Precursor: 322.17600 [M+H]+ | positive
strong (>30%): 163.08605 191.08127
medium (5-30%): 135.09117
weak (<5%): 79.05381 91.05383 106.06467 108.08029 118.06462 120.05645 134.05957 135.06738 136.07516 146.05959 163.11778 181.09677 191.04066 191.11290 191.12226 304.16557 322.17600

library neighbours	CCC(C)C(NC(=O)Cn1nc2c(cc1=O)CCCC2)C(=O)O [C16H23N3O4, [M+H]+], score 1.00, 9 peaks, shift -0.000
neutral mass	321.1689
formula	C16H23N3O4
fragments	191.08127 C10H11N2O2+, 163.08605 C9H11N2O+, 135.09117 C8H11N2+, 135.06738 C8H9NO+
smiles	CC(C)CC(NC(=O)Cn1nc2c(cc1=O)CCCC2)C(=O)O
instrument	Orbitrap ID-X
collision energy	NCE 15/20/60 merged
